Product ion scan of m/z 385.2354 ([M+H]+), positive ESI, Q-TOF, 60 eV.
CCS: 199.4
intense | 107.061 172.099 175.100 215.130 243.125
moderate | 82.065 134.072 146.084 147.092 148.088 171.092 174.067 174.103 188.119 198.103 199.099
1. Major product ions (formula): 243.125 C13H15N4O+, 215.130 C12H15N4+, 107.061 C6H7N2+
2. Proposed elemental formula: C20H28N6O2
3. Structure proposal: C(C)(C)c1nn(-c2nc(C)cc(C)n2)cc1C(=O)N1CCC(CC(N)=O)CC1
4. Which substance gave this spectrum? 2-{1-[1-(4,6-dimethylpyrimidin-2-yl)-3-(propan-2-yl)-1H-pyrazole-4-carbonyl]piperidin-4-yl}acetamide
